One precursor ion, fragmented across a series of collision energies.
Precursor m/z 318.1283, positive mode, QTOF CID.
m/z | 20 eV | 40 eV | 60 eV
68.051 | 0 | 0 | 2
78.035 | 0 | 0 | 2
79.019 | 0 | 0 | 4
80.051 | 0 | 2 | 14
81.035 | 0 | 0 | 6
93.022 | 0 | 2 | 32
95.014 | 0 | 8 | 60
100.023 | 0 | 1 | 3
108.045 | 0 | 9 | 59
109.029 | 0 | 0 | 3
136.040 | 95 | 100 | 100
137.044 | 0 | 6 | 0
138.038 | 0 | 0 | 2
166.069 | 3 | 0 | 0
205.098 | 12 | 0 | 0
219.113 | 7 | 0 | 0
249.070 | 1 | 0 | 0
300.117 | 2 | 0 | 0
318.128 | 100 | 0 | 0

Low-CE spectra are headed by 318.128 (C16H20N3O2S+); high-CE spectra are headed by 136.040 (C7H6NO2+).
{"adduct": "[M+H]+", "formula": "C16H19N3O2S", "smiles": "COc1ccc(C(=O)N2CCCCC2c2nc(C)cs2)cn1"}
